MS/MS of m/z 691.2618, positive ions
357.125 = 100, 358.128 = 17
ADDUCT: [2M+Na]+
FORMULA: C17H22N2O3S
FRAGMENTS: 357.125 C17H22N2NaO3S+
RDBE: 8
INSTRUMENT: Bruker timsTOF Pro 2
COLLISION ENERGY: 20 eV
CCS: 266.8
